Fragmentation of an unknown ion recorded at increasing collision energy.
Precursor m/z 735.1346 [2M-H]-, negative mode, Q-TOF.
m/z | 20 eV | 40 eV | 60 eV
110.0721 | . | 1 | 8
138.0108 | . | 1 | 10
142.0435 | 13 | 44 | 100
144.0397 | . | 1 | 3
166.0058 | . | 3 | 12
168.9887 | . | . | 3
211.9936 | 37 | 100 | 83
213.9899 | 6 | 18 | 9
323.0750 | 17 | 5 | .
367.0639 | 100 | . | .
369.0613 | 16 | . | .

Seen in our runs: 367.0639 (C15H16ClN4O3S-) tops the low-energy scan, 142.0435 (C7H9ClN-) tops the high-energy scan.
Fragments	367.0639 C15H16ClN4O3S-; 166.0058 C8H5ClNO-; 142.0435 C7H9ClN-; 138.0108 C7H5ClN-
Formula	C15H17ClN4O3S
Smiles	CC(C)n1cnnc1SCC(=O)NC(C(=O)O)c1ccc(Cl)cc1
Name	2-(4-chlorophenyl)-2-(2-{[4-(propan-2-yl)-4H-1,2,4-triazol-3-yl]sulfanyl}acetamido)acetic acid
